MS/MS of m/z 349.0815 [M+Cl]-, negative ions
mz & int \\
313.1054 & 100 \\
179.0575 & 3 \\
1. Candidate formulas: C9H15ClN10O (+0.7 ppm), C13H24ClFO3S (+0.7 ppm), C14H14N6O3 (-2.0 ppm), C22H18S (-2.6 ppm), C11H23FN2O3S2 (-4.2 ppm); 28 CHNOPSFCl formulas within 5 ppm
2. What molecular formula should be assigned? C14H14N6O3
3. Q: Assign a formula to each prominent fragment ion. 313.1054 C14H13N6O3-
4. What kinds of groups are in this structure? amide, pyridine, imidazole, pyrimidine
5. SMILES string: Cn1c(=O)c2c(ncn2CC(=O)Nc2ccncc2)n(C)c1=O
6. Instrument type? Orbitrap ID-X
7. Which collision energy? NCE 20%
